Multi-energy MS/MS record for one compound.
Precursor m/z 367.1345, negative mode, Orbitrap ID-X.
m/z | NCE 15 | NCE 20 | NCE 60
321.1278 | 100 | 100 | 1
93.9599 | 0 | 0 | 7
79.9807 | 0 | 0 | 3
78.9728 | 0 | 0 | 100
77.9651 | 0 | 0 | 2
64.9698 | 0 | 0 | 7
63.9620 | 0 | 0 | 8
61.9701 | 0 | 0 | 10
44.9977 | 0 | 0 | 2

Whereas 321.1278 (C16H21N2O3S-) is the most intense fragment under gentle conditions, 78.9728 (HNO2S-) prevails under harsh ones.
adduct: [M+HCOO]-
formula: C16H22N2O3S
smiles: C(=O)(NC1CC12CCCCC2)c1cccc(CS(N)(=O)=O)c1
